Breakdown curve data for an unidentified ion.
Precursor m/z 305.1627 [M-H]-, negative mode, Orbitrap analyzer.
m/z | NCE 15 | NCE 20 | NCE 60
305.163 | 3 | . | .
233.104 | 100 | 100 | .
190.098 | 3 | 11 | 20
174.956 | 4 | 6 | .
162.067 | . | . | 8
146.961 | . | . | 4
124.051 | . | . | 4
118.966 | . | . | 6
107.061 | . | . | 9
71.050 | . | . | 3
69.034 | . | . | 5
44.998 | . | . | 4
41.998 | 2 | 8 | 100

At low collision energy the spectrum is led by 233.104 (C11H13N4O2-); at high energy, 41.998 (CNO-) takes over.
{"fragments": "233.104 C11H13N4O2-, 190.098 C10H12N3O-, 41.998 CNO-", "formula": "C15H22N4O3", "smiles": "Cc1cc(=O)[nH]c(N2CCCC(NC(=O)OCC3CC3)C2)n1"}
